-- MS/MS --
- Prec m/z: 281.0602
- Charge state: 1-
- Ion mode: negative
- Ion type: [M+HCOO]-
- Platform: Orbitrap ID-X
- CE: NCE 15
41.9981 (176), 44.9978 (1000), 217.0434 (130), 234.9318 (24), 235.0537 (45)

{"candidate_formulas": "C11H12N2O2S (+0.2 ppm), C9H6F2N6 (-0.9 ppm), C9H14FO4P (+2.6 ppm), C6H13ClN6S (+3.8 ppm), C8H10F2N2O4 (+4.8 ppm); 10 CHNOPSFCl formulas within 5 ppm", "formula": "C11H12N2O2S", "neutral_losses": "CH2O2 (formic acid from the adduct) to 235.0537", "name": "Zileuton", "smiles": "C(N)(=O)N(O)C(C)c1cc2ccccc2s1"}
